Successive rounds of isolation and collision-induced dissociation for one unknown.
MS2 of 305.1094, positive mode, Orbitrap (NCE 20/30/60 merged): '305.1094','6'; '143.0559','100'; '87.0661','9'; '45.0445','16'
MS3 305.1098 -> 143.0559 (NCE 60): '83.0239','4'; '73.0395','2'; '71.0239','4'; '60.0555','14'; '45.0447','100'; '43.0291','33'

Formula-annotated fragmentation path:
C10H17N4O7+ -(C6H10O5)-> C4H7N4O2+
Adduct	[M+H]+
Formula	C10H16N4O7
Class	Organooxygen compounds
Name	Vicine
Smiles	Nc1nc(=O)c(OC2OC(CO)C(O)C(O)C2O)c(N)[nH]1
Main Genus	Vicia
